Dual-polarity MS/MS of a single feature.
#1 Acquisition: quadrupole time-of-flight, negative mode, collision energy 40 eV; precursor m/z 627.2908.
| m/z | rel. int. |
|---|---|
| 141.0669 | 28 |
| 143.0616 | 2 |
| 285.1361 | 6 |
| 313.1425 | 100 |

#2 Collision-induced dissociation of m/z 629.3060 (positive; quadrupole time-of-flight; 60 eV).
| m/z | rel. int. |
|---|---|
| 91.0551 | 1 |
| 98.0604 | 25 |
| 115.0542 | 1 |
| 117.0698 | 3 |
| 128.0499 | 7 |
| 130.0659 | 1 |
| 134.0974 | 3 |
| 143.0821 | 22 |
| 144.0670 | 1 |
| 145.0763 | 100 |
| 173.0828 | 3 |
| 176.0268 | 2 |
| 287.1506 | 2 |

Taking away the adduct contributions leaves 314.1490 from 627.2908 as [2M-H]-; 314.1494 from 629.3060 as [2M+H]+.
Q: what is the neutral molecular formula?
C15H18N6O2
Peak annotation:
from the [2M+H]+ precursor, 145.0763 C9H9N2+, 143.0821 C6H11N2O2+, 134.0974 C9H12N+, 128.0499 C9H6N+, 98.0604 C5H8NO+
Output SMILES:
CC(NC(=O)C1CCCC(=O)N1)c1ccc(-c2nn[nH]n2)cc1
